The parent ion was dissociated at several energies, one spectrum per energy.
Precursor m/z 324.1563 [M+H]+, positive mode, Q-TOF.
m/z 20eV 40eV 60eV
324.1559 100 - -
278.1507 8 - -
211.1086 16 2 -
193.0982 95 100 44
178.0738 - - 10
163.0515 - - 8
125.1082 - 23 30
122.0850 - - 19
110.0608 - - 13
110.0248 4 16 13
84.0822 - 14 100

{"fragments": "193.0982 C10H13N2O2+; 178.0738 C9H10N2O2+; 125.1082 C7H13N2+; 122.0850 C7H10N2+; 110.0248 C5H4NO2+", "formula": "C15H21N3O5", "smiles": "Cc1nc(C(C)(C)C)[nH]c(=O)c1C(=O)N1CCOC(C(=O)O)C1"}
